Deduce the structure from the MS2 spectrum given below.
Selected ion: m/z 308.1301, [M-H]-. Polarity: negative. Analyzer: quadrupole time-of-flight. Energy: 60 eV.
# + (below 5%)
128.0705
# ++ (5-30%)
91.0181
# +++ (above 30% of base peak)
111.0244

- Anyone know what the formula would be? C16H20FNO4
- Which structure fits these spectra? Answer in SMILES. O=C(O)C1CCN(C(=O)CCCOc2ccc(F)cc2)CC1
